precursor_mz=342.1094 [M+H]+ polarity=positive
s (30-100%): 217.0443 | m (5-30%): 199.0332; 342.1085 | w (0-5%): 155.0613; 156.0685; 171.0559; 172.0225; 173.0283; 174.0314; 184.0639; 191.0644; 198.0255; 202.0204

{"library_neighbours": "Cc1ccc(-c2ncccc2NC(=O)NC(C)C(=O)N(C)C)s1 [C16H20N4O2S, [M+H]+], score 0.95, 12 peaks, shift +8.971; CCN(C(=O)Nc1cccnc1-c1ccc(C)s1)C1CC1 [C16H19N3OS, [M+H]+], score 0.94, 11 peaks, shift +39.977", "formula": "C15H17F2N3O2S", "smiles": "Cc1ccc(-c2ncccc2NC(=O)N(CCO)CC(F)F)s1", "instrument": "Bruker timsTOF Pro 2", "collision_energy": "stepped 20/40/60 eV"}
